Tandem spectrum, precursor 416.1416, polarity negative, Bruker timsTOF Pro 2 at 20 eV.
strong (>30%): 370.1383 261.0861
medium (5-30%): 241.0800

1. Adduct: [M+HCOO]-
2. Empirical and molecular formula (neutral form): C17H20F3N3O3
3. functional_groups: urea, benzene ring, trifluoromethyl
4. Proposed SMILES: Cc1noc(C)c1CN(C)C(=O)NCc1cccc(OCC(F)(F)F)c1
